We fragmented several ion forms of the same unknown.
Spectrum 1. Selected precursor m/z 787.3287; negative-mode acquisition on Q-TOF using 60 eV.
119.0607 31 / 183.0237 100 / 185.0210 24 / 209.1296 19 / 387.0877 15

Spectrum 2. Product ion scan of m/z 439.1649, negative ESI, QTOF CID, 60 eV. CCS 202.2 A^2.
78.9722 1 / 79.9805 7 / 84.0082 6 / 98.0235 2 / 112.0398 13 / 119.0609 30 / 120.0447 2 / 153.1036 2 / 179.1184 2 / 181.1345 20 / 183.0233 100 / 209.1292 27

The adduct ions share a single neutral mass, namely 394.1680 from 787.3287 as [2M-H]-; 394.1667 from 439.1649 as [M+HCOO]-.
formula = C18H26N4O4S
fragments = from the [M+HCOO]- precursor, 209.1292 C11H17N2O2-, 183.0233 C7H7N2O2S-, 181.1345 C10H17N2O-, 119.0609 C7H7N2-, 112.0398 C5H6NO2-
smiles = CC1CCCN(C(=O)C2CC(=O)N(c3cccc(S(N)(=O)=O)c3)C2)C1CN
